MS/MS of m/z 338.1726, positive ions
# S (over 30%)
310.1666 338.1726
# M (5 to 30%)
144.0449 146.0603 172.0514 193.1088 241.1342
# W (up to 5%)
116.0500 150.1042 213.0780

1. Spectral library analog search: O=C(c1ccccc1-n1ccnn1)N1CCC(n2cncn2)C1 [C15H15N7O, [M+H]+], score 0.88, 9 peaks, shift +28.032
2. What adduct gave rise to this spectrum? [M+H]+
3. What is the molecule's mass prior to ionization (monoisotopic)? 337.1651
4. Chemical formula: C17H19N7O
5. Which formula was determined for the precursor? C17H20N7O+
6. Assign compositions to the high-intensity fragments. 213.0780 C11H9N4O+, 193.1088 C9H13N4O+, 172.0514 C9H6N3O+, 146.0603 C9H8NO+, 144.0449 C9H6NO+
7. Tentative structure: O=C(c1ccccc1-n1ccnn1)N1CCCC(Cn2cncn2)C1
8. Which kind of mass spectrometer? Bruker timsTOF Pro 2
9. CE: 20 eV
10. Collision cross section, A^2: 171.1
